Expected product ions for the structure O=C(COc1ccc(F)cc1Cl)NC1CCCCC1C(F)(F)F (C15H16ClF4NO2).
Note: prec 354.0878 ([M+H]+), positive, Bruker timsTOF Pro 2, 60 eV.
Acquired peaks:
75.023:147[C6H3+] 79.054:132[C6H7+] 81.070:235[C6H9+] 91.055:221 95.030:998[C6H4F+] 98.096:146[C6H12N+] 103.036:126[C5H5F2+] 108.984:134[C6H2Cl+] 109.045:619[C7H6F+] 111.000:175 111.061:388[C7H8F+] 115.036:138 128.991:999[C6H3ClF+] 131.007:320 131.067:127[C7H9F2+] 156.997:183 159.000:476[C7H5ClFO+]
Collision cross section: 173.1
